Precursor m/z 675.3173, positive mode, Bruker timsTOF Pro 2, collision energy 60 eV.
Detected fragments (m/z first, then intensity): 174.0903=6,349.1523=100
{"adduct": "[2M+Na]+", "neutral_mass": "326.1630", "precursor_ion": "C38H44N4NaO6+", "fragments": "349.1523 C19H22N2NaO3+, 174.0903 C11H12NO+", "formula": "C19H22N2O3", "rdbe": "10", "groups": "methoxy, urea, benzene ring", "smiles": "COc1ccc(CN(C)C(=O)NCC2Cc3ccccc3O2)cc1"}
